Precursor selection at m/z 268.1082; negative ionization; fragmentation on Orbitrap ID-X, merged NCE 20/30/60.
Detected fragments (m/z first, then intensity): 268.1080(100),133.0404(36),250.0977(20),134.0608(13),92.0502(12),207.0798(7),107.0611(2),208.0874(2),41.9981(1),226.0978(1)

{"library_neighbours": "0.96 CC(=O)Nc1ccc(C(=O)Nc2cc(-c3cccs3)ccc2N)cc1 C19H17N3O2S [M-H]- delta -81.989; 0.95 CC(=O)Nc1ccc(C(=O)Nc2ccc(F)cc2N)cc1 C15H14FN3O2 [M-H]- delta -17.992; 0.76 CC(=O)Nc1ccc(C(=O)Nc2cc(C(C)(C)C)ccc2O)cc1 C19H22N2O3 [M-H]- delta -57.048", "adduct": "[M-H]-", "candidate_formulas": "C12H19ClF3N (-1.2 ppm), C10H15F4N3O (+1.3 ppm), C15H15N3O2 (-3.5 ppm), C8H20FN5S2 (+3.9 ppm); 9 CHNOPSFCl formulas within 5 ppm", "formula": "C15H15N3O2", "fragments": "250.0977 C15H12N3O-, 134.0608 C8H8NO-, 133.0404 C7H5N2O-", "class": "Anilides", "name": "Tacedinaline", "smiles": "c1ccc(NC(=O)c2ccc(NC(C)=O)cc2)c(N)c1"}
